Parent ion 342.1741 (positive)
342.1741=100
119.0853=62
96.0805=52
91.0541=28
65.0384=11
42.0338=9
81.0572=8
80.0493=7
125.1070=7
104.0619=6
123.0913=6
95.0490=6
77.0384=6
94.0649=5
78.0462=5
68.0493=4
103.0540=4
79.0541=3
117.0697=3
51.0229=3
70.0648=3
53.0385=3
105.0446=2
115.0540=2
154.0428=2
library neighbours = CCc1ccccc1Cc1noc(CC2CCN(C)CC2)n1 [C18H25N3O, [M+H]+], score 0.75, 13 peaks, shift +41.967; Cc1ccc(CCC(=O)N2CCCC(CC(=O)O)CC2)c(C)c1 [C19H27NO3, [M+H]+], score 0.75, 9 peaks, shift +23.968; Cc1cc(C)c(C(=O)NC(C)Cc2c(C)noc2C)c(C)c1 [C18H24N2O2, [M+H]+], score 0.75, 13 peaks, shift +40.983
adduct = [M+H]+
neutral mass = 341.1674
candidate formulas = C10H27N7O2S2 (+0.2 ppm), C18H23N5S (-1.7 ppm), C20H24ClN3 (+2.8 ppm), C14H26ClF2N3O2 (-3.9 ppm); 16 CHNOPSFCl formulas within 5 ppm
formula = C18H23N5S
precursor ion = C18H24N5S+
diagnostic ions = 91.0541 = benzyl/tropylium; 77.0384 = phenyl
groups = tertiary amine; benzene ring; piperidine
smiles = Cc1ccc(Cc2nn3c(C4CCN(C)CC4)nnc3s2)cc1C
instrument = Orbitrap ID-X, MSn scans merged into one pseudo-MS2
collision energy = NCE 20/40/60 merged
